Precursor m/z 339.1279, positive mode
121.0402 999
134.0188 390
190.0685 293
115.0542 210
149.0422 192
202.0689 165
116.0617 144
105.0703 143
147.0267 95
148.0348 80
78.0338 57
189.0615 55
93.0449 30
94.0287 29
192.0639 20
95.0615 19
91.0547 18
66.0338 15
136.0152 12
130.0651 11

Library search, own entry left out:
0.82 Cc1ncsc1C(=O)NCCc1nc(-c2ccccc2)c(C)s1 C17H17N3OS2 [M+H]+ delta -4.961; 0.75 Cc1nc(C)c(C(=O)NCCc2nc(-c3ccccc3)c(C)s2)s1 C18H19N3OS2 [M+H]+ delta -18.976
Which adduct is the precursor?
[M+H]+
Formula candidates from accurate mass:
C18H18N4OS (+1.5 ppm), C15H22N4OS2 (-8.5 ppm), C15H14N8O2 (-9.9 ppm); 72 CHNOPSFCl formulas within 10 ppm
Molecular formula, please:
C18H18N4OS
Structural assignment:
Cc1sc(CCNC(=O)Nc2cccnc2)nc1-c1ccccc1
Which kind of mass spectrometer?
Bruker timsTOF Pro 2
Collision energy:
60 eV
CCS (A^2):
181.8
